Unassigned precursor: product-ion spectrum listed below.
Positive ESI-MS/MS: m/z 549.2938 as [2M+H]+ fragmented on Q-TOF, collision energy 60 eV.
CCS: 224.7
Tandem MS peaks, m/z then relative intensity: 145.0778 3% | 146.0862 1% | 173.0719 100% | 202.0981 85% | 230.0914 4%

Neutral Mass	274.1430
Fragments	230.0914 C12H12N3O2+; 202.0981 C11H12N3O+; 173.0719 C10H9N2O+
Formula	C14H18N4O2
Rdbe	8
Smiles	C(=O)(CNC(=O)c1ccc2c(c1)nc(C)n2C)N(C)C
